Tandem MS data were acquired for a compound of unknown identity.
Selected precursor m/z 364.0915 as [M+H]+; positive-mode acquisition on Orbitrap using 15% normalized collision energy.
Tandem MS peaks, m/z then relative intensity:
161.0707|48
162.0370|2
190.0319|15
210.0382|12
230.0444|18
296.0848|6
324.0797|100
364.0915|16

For [M+H]+ the neutral molecule weighs 364.0915 - 1.0073 = 363.0842.
Accurate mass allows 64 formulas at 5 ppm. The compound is C17H15F2N3O2S (-3.0 ppm, 11 rings plus double bonds).
Identify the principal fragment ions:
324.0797 C17H14N3O2S+, loss of F2H2
296.0848 C16H14N3OS+, loss of CH2F2O
230.0444 C10H10F2NOS+, loss of C7H6N2O
210.0382 C10H9FNOS+, loss of C7H7FN2O
190.0319 C10H8NOS+, loss of C7H8F2N2O
161.0707 C9H9N2O+, loss of C8H7F2NOS
The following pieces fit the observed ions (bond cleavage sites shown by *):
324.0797 *C(*)Sc1ccccc1C(=O)NCCn1cc(-c2ccoc2)cn1
230.0444 *CCNC(=O)c1ccccc1SC(F)F
161.0707 *CCn1cc(-c2ccoc2)cn1
What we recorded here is 2-[(difluoromethyl)sulfanyl]-N-{2-[4-(furan-3-yl)-1H-pyrazol-1-yl]ethyl}benzamide, with formula C17H15F2N3O2S and SMILES O=C(NCCn1cc(-c2ccoc2)cn1)c1ccccc1SC(F)F.
